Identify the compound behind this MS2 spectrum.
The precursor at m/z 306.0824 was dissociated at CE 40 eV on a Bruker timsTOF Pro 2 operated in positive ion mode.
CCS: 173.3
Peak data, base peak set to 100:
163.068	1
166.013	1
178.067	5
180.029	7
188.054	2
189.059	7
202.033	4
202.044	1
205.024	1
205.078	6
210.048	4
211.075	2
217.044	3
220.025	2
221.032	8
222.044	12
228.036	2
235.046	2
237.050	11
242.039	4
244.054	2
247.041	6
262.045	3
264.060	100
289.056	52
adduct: [M+H]+
neutral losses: H3N (ammonia) to 289.056
formula: C13H12FN5OS
rdbe: 10
groups: lactam, guanidine, benzene ring, thiazole, aryl fluoride
smiles: NC(N)=Nc1nc(-c2cc3c(cc2F)NC(=O)CC3)cs1
